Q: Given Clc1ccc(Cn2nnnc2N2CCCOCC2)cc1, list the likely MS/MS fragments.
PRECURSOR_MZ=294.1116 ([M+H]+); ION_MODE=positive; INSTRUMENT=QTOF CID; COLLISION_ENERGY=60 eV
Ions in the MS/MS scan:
Intense: 125.015 | Moderate: 89.039 99.000
CCS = 164.9
